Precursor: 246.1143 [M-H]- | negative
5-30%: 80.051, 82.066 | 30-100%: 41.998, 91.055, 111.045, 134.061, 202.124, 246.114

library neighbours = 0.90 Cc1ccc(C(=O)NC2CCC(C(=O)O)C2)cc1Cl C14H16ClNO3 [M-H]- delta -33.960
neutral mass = 247.1208
candidate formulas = C7H17N7OS (+0.2 ppm), C11H18FNO4 (-1.7 ppm), C14H17NO3 (+3.0 ppm), C12H19F2NS (+3.8 ppm)
formula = C14H17NO3
fragments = 202.124 C13H16NO-, 134.061 C8H8NO-, 111.045 C6H7O2-, 91.055 C7H7-, 41.998 CNO-
smiles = Cc1cccc(C(=O)NC2CCC(C(=O)O)C2)c1
instrument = Orbitrap ID-X
collision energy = 45% (normalized)
